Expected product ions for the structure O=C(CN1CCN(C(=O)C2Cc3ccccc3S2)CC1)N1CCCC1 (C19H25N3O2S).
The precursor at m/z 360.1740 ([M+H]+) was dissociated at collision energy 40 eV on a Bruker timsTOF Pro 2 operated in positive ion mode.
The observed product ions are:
DOMINANT (30-100%): 99.0921 [C5H11N2+], 135.0268 [C8H7S+], 261.1061 [C14H17N2OS+] | INTERMEDIATE (5-30%): 127.0870 [C6H11N2O+], 198.1603 [C10H20N3O+], 206.0637 [C11H12NOS+], 232.0796 [C13H14NOS+], 263.1031
